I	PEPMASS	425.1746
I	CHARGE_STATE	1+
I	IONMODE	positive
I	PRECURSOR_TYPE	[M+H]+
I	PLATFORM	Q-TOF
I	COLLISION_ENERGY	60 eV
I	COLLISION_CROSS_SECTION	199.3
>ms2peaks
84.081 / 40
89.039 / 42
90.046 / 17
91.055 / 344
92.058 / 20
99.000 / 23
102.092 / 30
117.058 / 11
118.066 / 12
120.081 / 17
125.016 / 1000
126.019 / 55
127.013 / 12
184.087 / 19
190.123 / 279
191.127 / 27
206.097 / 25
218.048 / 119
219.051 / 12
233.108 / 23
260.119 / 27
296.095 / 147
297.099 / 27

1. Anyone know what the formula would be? C23H25ClN4O2
2. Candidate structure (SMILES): O=C(Nc1cnn(Cc2ccc(Cl)cc2)c1)C(c1ccccc1)N1CCC(O)CC1
